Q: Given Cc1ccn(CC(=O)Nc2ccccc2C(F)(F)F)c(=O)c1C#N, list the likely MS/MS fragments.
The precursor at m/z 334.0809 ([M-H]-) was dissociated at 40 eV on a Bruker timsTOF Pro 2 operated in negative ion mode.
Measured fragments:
92.0502|0.040 = C6H6N-
104.0379|0.026 = C6H4N2-
104.0504|0.053 = C7H6N-
120.0460|0.052 = C7H6NO-
132.0337|0.073
133.0409|1.000 = C7H5N2O-
147.0564|0.277 = C8H7N2O-
160.0376|0.042 = C7H5F3N-
Ion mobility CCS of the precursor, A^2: 171.6
